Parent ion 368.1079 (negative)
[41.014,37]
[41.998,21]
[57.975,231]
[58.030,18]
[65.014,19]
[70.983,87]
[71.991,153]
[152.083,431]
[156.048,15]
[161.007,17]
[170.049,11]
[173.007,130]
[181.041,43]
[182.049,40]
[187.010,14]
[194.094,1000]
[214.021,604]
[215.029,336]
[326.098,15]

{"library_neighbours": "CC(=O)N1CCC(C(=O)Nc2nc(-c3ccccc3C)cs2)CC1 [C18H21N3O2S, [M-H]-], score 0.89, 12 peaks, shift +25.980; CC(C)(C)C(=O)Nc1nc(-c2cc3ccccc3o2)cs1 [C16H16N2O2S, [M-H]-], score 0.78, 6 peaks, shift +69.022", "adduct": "[M-H]-", "formula": "C19H19N3O3S", "fragments": "215.029 C11H7N2OS-; 214.021 C11H6N2OS-", "smiles": "CC(=O)N1CCC(C(=O)Nc2nc(-c3cc4ccccc4o3)cs2)CC1", "instrument": "Orbitrap ID-X", "collision_energy": "NCE 60"}
